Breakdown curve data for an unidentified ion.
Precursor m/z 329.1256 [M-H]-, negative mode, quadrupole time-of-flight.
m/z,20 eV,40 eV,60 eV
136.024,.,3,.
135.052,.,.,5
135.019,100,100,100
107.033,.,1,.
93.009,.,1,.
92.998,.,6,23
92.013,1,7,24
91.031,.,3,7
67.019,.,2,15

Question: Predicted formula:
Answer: C16H18N4O4
Question: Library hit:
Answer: N1-cyclopropyl-N'1-{[5-(furan-2-yl)-1,2,4-oxadiazol-3-yl]methyl}cyclobutane-1,1-dicarboxamide
Question: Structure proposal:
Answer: O=C(NCc1noc(-c2ccco2)n1)C1(C(=O)NC2CC2)CCC1
